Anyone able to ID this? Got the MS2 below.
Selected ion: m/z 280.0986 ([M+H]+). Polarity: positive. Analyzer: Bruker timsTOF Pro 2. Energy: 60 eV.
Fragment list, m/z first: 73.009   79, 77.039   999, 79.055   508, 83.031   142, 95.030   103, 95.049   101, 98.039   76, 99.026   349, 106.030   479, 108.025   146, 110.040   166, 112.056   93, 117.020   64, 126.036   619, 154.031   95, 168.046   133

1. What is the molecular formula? C14H14FNO4
2. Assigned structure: Fc1cc(C(=O)O)ccc1NC(=O)C1CC2CCC1O2
3. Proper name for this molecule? 3-fluoro-4-{7-oxabicyclo[2.2.1]heptane-2-amido}benzoic acid
